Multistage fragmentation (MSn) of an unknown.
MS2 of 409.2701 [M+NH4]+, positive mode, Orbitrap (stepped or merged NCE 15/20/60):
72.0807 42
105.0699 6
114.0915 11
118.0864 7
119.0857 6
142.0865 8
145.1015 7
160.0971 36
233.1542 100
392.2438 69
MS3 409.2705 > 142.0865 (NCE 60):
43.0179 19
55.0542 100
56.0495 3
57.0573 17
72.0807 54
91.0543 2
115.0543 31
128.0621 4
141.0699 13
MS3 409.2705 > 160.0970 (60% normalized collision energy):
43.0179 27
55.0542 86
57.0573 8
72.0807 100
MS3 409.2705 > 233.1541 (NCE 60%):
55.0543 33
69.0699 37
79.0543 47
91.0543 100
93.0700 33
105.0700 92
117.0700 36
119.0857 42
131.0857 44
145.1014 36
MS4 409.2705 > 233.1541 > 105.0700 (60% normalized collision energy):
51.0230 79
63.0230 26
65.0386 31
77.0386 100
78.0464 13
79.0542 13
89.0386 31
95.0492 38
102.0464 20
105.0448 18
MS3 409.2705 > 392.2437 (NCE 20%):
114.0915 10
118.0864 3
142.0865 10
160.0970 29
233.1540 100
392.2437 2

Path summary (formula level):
C22H37N2O5+ -(C15H25NO3)-> C7H12NO2+
C22H37N2O5+ -(C15H23NO2)-> C7H14NO3+
C22H37N2O5+ -(C7H16N2O3)-> C15H21O2+ -(C7H12O2)-> C8H9+
C22H37N2O5+ -(H3N)-> C22H34NO5+
Question: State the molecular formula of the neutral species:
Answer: C22H33NO5
Question: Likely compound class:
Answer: Organoheterocyclic compounds / Naphthofurans
Question: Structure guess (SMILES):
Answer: CC(=O)NC(C(=O)OC1CCC(C)(C)C2CCC3=C(COC3=O)C12C)C(C)C
Question: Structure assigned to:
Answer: Purpuride
Question: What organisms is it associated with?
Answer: Penicillium purpurogenum
